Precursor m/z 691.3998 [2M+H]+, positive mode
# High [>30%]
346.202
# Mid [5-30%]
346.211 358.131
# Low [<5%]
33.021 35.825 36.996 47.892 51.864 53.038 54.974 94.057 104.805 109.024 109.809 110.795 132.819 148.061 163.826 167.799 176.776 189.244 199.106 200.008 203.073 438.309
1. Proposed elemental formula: C18H24FN5O
2. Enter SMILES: C1CC(c2nncn2C)CCN1C(=O)NC(C)c1ccc(C)c(F)c1
3. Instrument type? Bruker timsTOF Pro 2
4. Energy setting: 20 eV
5. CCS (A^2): 240.6
